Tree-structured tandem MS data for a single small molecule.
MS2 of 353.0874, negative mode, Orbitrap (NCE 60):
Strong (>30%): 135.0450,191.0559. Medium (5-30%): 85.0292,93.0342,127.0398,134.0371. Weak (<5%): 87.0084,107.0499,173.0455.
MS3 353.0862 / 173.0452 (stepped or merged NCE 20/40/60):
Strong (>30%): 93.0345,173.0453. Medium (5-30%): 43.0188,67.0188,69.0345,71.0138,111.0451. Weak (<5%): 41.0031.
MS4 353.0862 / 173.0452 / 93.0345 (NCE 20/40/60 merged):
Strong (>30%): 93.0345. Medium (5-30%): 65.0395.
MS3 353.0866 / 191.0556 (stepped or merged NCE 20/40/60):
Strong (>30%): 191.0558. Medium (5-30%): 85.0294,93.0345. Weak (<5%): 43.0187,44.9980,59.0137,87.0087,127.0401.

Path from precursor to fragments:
C16H17O9-, minus C9H8O4 gives C7H9O5-, minus CH4O4 gives C6H5O-
C16H17O9-, minus C9H6O3 gives C7H11O6-
adduct: [M-H]-
formula: C16H18O9
smiles: O=C(C=Cc1ccc(O)c(O)c1)OC1CC(O)(C(=O)O)CC(O)C1O
reported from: Malus pumila, Malus domestica, Hypericum perforatum and others
